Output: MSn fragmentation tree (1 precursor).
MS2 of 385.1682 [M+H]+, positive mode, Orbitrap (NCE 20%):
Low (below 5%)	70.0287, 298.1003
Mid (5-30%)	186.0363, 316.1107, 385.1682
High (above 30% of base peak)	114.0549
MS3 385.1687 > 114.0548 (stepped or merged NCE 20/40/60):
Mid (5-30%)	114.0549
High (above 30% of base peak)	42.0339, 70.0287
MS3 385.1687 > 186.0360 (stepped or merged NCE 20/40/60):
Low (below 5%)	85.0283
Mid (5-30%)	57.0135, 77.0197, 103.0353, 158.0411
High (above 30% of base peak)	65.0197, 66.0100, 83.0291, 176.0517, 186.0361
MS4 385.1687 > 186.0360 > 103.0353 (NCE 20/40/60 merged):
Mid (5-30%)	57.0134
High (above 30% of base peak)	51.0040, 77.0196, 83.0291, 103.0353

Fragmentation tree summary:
C17H23F2N4O4+ -(C12H15F2N3O2)-> C5H8NO2+
C17H23F2N4O4+ -(C9H17N3O2)-> C8H6F2NO2+
1. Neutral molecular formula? C17H22F2N4O4
2. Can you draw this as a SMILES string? O=C(c1ccnc(OCC(F)F)c1)N1CCN(C(=O)N2CCOCC2)CC1
3. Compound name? 4-{4-[2-(2,2-difluoroethoxy)pyridine-4-carbonyl]piperazine-1-carbonyl}morpholine
